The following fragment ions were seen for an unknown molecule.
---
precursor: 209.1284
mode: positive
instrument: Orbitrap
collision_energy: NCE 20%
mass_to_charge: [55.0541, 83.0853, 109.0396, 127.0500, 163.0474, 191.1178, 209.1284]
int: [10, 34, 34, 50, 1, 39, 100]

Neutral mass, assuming [M+H]+: 209.1284 - 1.0073 = 208.1211 Da.
Mass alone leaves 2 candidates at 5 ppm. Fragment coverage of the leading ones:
C11H16N2O2 -0.3 ppm, 99%
C6H17ClN6 +3.9 ppm, 26%
Fragment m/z 191.1178 (C11H15N2O+) is derivable from C11H16N2O2 only; C6H17ClN6 lacks the atoms for it.
Highest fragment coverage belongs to C11H16N2O2, which deviates by -0.3 ppm and has RDBE 5.
MS2 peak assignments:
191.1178 C11H15N2O+, loss of water (H2O)
127.0500 C5H7N2O2+, loss of C6H10
109.0396 C5H5N2O+, loss of C6H12O
83.0853 C6H11+, loss of C5H6N2O2
55.0541 C4H7+, loss of C7H10N2O2
Identified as 1-cyclohexyl-5-methyl-1H-pyrazole-3-carboxylic acid (C11H16N2O2); SMILES: Cc1cc(C(=O)O)nn1C1CCCCC1
